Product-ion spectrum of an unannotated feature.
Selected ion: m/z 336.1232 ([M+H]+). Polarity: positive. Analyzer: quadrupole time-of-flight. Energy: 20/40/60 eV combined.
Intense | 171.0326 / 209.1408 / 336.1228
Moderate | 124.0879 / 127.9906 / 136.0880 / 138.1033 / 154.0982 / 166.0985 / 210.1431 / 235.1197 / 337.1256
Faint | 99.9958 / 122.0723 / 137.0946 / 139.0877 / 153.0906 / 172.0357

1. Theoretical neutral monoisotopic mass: 335.1149
2. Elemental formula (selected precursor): C15H19ClN5O2+
3. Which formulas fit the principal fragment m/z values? 209.1408 C10H17N4O+; 171.0326 C7H8ClN2O+; 138.1033 C7H12N3+; 127.9906 C5H3ClNO+; 124.0879 C6H10N3+
4. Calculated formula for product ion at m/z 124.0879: C6H10N3+
5. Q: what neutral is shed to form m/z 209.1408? C5H2ClNO
6. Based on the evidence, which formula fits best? C15H18ClN5O2
7. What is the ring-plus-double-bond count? 9
8. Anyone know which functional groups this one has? amide; aniline nitrogen; morpholine; pyrimidine; aryl chloride
9. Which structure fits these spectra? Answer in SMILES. CN(C)c1nccc(C2CN(C(=O)c3cc(Cl)c[nH]3)CCO2)n1
